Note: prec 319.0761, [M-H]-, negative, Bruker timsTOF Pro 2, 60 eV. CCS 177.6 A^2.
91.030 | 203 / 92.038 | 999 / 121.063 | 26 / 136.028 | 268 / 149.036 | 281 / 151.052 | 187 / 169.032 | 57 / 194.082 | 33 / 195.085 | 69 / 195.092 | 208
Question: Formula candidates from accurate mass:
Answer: C15H16N2O4S (+0.9 ppm), C15H19ClF2OS (+6.4 ppm), C13H19ClFN2O2P (-7.2 ppm), C11H12N8O2S (+9.3 ppm); 79 CHNOPSFCl formulas within 10 ppm
Question: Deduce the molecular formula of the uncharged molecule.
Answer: C15H16N2O4S
Question: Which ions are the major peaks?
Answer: 169.032 C8H9O2S-; 151.052 C7H7N2O2-; 149.036 C7H5N2O2-; 136.028 C6H4N2O2-; 91.030 C5H3N2-
Question: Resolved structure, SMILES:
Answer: COC(=O)c1ccnc(NS(=O)(=O)c2ccc(C)c(C)c2)c1
